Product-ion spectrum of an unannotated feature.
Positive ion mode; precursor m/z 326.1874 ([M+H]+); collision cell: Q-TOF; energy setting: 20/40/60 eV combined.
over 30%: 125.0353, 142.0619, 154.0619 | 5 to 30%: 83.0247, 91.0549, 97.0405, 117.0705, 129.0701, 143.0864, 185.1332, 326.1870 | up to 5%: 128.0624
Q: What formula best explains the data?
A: C19H23N3O2
Q: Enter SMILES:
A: C1CCCC2(C1)CN(C(=O)Cc1nnc(C)o1)C2c1ccccc1
